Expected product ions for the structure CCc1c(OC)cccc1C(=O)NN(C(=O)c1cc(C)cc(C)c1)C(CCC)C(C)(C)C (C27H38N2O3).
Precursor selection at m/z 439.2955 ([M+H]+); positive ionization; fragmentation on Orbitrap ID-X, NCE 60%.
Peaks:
55.018 | 3; 79.054 | 11; 91.054 | 8; 93.070 | 7; 95.049 | 3; 103.054 | 8; 105.070 | 57; 109.065 | 6; 120.057 | 4; 121.065 | 67; 123.080 | 33; 133.065 | 100; 135.080 | 23; 145.065 | 14; 148.052 | 4; 163.076 | 69
